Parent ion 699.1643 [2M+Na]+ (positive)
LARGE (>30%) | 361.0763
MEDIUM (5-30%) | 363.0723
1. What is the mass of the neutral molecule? 338.0871
2. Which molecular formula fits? C14H18N4O2S2
3. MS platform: Bruker timsTOF Pro 2
4. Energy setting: 20 eV
5. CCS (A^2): 259.3
